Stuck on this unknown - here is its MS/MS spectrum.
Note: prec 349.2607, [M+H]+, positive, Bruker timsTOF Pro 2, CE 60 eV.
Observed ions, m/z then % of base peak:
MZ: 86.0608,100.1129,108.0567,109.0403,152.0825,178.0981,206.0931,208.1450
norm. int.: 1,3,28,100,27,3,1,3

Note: [M+H]+ assumed; M = 349.2607 - 1.0073 = 348.2534 Da.
13 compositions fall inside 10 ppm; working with C19H32N4O2 (+2.6 ppm; RDBE 6).
Working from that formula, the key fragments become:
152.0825 C7H10N3O+, loss of C12H23NO
109.0403 C5H5N2O+, loss of C14H28N2O
108.0567 C5H6N3+, loss of C14H27NO2
100.1129 C6H14N+, loss of C13H19N3O2
Structural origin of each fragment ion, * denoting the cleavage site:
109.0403 *C(=O)c1cc(C)nn1*
100.1129 *CCN(*)CC(C)C
The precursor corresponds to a C19H32N4O2 species with structure C1(=O)C(C)N(C(=O)c2cc(C)nn2C(CC)CC)CCN1CC(C)C.
